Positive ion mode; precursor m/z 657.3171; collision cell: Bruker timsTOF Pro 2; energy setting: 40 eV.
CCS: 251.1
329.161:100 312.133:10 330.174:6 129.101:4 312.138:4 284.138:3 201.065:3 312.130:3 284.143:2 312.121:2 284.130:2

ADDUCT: [2M+H]+
FORMULA: C17H20N4O3
FRAGMENTS: 329.161 C17H21N4O3+, 312.133 C17H18N3O3+, 284.138 C16H18N3O2+, 129.101 C6H13N2O+
RDBE: 10
GROUPS: amide; methoxy; benzene ring; piperidine; pyrazole
NAME: 1-[3-(3-methoxyphenyl)-1H-pyrazole-5-carbonyl]piperidine-4-carboxamide
SMILES: C(=O)(c1cc(-c2cccc(OC)c2)n[nH]1)N1CCC(C(N)=O)CC1
